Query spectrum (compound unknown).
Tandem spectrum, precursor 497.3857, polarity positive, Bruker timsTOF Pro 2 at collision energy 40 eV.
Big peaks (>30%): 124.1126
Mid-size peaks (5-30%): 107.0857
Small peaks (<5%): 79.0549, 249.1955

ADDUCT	[2M+H]+
FORMULA	C15H24N2O
SMILES	CCC1(NC(=O)NC2C3C4CCC(C4)C23)CCC1
